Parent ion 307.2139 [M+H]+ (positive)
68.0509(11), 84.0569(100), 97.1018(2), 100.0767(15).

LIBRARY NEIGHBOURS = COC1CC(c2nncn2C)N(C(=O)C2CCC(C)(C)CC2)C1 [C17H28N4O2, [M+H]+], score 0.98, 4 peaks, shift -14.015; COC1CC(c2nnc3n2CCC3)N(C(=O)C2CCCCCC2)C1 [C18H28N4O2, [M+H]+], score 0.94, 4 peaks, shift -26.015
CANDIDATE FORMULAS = C13H27FN4O3 (-0.3 ppm), C16H26N4O2 (+3.4 ppm), C15H30O6 (+7.8 ppm), C11H24F2N8 (-8.4 ppm); 12 CHNOPSFCl formulas within 10 ppm
FORMULA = C16H26N4O2
FRAGMENTS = 100.0767 C5H10NO+; 84.0569 C3H6N3+; 68.0509 C4H6N+
RDBE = 6
SMILES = COC1CC(c2nncn2C)N(C(=O)C2CCCCCC2)C1
NAME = 3-[(2S,4R)-1-cycloheptanecarbonyl-4-methoxypyrrolidin-2-yl]-4-methyl-4H-1,2,4-triazole
INSTRUMENT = Bruker timsTOF Pro 2
COLLISION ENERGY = 60 eV
CCS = 177.8
